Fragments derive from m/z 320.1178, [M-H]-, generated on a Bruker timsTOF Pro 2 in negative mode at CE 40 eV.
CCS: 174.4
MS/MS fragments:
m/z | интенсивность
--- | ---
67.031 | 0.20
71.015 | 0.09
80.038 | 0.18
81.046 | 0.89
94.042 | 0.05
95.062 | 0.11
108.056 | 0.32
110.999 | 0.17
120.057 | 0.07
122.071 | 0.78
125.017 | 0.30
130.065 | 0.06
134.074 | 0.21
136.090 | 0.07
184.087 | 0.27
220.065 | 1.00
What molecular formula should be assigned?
C16H20ClN3O2
Deduced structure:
CCn1ccnc1CN(CCC(=O)O)Cc1ccccc1Cl
